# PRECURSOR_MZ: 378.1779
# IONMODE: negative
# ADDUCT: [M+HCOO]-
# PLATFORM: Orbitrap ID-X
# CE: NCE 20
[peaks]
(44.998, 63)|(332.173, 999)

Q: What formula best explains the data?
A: C16H23N5O3
Q: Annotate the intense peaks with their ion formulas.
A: 332.173 C16H22N5O3-
Q: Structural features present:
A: amide, lactam, pyrazole
Q: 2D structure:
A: c12c(c(C(=O)NCCC3C(=O)NN=C3C)nn1C)CC(C)OC2C
